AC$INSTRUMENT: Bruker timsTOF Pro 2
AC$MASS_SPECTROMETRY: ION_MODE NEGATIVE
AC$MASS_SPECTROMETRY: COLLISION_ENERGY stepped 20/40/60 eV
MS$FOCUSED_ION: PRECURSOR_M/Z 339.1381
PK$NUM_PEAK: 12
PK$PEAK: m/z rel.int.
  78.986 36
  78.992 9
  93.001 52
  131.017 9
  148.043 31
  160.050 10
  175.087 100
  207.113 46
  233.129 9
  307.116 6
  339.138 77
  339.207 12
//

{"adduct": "[M-H]-", "formula": "C16H24N2O4S", "precursor_ion": "C16H23N2O4S-", "fragments": "207.113 C11H15N2O2-, 175.087 C10H11N2O-, 93.001 C2H5O2S-", "smiles": "COc1ccccc1C(C)(C)NC(=O)NC1CCCS(=O)(=O)C1"}
